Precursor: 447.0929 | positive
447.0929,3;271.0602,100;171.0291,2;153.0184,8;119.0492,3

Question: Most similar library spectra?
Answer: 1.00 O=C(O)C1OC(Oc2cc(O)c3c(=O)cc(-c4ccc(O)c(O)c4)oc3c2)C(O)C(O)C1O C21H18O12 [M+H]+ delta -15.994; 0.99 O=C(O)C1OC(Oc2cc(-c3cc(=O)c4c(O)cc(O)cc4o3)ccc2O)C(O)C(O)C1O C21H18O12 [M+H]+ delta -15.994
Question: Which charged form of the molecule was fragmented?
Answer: [M+H]+
Question: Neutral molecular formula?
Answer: C21H18O11
Question: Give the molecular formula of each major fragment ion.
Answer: 271.0602 C15H11O5+; 153.0184 C7H5O4+
Question: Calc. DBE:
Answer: 13
Question: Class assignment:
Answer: Phenylpropanoids and polyketides > Flavonoids > Flavonoid glycosides
Question: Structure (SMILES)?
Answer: O=C(O)C1OC(Oc2cc(O)c3c(=O)cc(-c4ccc(O)cc4)oc3c2)C(O)C(O)C1O
Question: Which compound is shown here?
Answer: apigenin-7-O-glucuronide
Question: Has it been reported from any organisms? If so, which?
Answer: Tanacetum parthenium, Scutellaria baicalensis, Scutellaria albida and 60 more
Question: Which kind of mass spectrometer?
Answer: Orbitrap ID-X
Question: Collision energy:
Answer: merged NCE 20/30/60
